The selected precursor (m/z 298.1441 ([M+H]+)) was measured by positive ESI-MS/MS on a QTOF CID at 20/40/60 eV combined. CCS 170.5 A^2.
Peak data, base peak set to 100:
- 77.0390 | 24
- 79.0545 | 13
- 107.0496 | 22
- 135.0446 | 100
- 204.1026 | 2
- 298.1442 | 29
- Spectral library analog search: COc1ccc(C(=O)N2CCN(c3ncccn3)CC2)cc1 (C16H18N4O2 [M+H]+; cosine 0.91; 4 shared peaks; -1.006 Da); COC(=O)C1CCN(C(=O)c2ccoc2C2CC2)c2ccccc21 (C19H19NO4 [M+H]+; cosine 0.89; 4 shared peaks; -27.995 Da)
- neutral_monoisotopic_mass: 297.1365
- Give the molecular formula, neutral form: C18H19NO3
- Ion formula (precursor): C18H20NO3+
- Assigned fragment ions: 135.0446 C8H7O2+, 107.0496 C7H7O+, 79.0545 C6H7+, 77.0390 C6H5+
- Annotated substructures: amide; phenol; benzene ring; pyrrolidine
- Connectivity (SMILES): c1(C(=O)N2CCC(Oc3ccccc3)C2)ccc(C)c(O)c1
